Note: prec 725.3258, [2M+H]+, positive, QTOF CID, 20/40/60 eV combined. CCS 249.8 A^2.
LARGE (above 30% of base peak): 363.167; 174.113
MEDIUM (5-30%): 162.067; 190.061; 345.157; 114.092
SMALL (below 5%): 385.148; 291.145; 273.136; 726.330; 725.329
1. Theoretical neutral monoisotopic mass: 362.1590
2. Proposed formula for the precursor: C34H45N8O10+
3. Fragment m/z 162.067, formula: C8H8N3O+
4. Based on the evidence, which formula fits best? C17H22N4O5
5. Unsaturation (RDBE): 9
6. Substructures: carboxylic acid; amide; pyrazole; pyrimidine
7. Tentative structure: Cc1[nH]c2ccnn2c(=O)c1CC(=O)N(CCC(=O)O)CC1CCCO1
